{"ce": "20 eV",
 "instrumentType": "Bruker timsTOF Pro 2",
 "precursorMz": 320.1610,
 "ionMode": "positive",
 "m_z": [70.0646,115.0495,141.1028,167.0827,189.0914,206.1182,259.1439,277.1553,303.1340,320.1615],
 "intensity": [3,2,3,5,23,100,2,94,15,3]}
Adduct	[M+H]+
Candidate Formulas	C16H21N3O4 (+1.6 ppm), C9H18F5N7 (-2.1 ppm), C13H25ClF3NO2 (+3.5 ppm), C12H25F3NO3P (+4.1 ppm); 30 CHNOPSFCl formulas within 10 ppm
Formula	C16H21N3O4
Fragments	277.1553 C15H21N2O3+, 206.1182 C12H16NO2+, 189.0914 C12H13O2+
Rdbe	8
Smiles	CC(NC(N)=O)C(=O)N1CCCC1c1cccc2c1OCCO2
